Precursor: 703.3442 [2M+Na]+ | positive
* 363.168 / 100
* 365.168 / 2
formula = C20H24N2O3
instrument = Bruker timsTOF Pro 2
collision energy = 40 eV
ccs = 259.2
